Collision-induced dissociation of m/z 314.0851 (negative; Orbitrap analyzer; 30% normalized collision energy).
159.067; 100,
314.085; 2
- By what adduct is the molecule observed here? [M-H]-
- Formulas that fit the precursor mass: C14H15F2NO5 (+1.7 ppm), C11H20Cl2FN3O2 (+2.3 ppm), C15H11F2N5O (-2.5 ppm), C10H20ClFN3O3P (+2.8 ppm), C11H23Cl2N3OS (-4.8 ppm); 24 CHNOPSFCl formulas within 5 ppm
- Candidate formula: C15H11F2N5O
- Double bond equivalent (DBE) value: 12
- Groups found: amide, benzene ring, aryl fluoride
- 2D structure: O=C(Nc1ccc(F)c(F)c1)c1ccc2nnc(C3CC3)n2n1
